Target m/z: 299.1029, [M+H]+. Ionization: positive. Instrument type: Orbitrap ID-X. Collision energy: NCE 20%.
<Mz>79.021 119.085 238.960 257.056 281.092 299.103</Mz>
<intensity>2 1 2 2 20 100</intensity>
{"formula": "C16H14N2O4", "fragments": "281.092 C16H13N2O3+", "groups": "carboxylic acid, benzene ring, pyridine", "smiles": "CC(C)c1ccc2oc3nc(N)c(C(=O)O)cc3c(=O)c2c1", "name": "amlexanox"}
